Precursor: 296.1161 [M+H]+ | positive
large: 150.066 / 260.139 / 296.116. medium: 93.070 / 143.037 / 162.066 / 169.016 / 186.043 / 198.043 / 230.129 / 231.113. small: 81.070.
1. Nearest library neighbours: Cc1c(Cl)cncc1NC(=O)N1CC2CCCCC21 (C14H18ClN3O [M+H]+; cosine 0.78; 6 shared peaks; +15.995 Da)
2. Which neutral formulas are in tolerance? C14H18ClN3O2 (+0.2 ppm), C12H14FN5O3 (+2.6 ppm), C9H19Cl2N7 (+3.1 ppm), C12H22FNO2S2 (+4.1 ppm), C12H17N5O2S (-5.0 ppm); 14 CHNOPSFCl formulas within 5 ppm
3. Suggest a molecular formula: C14H18ClN3O2
4. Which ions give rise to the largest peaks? 260.139 C14H18N3O2+, 231.113 C13H15N2O2+, 169.016 C7H6ClN2O+, 162.066 C8H8N3O+, 150.066 C7H8N3O+
5. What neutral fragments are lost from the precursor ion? ClH (hydrogen chloride) to 260.139
6. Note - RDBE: 7
7. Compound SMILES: c1(C)c(Cl)cncc1NC(=O)N1CCC12CCOCC2
8. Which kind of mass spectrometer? Orbitrap ID-X
9. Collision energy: NCE 15%
